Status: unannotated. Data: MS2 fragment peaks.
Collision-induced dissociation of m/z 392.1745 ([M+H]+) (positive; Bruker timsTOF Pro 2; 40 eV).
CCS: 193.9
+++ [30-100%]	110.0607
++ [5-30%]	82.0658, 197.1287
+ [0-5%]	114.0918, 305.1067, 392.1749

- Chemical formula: C20H26ClN3O3
- 2D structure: O=C1CC(NC(=O)C2(c3cccc(Cl)c3)CC2)CN1CCN1CCOCC1
